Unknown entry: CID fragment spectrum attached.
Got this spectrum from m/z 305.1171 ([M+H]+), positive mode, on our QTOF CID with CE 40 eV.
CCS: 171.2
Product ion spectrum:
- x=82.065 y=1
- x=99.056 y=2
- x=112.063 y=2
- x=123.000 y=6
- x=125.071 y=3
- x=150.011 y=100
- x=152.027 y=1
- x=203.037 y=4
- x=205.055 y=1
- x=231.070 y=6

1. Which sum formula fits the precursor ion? C15H18ClN4O+
2. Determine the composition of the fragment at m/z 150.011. C8H5ClN+
3. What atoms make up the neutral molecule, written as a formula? C15H17ClN4O
4. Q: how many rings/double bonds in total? 9
5. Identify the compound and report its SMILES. CN1C(=O)NC2CN(Cc3ccc(Cl)cc3C#N)CCC21
6. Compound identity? 2-{[(3aR,7aS)-1-methyl-2-oxo-octahydro-1H-imidazo[4,5-c]pyridin-5-yl]methyl}-5-chlorobenzonitrile
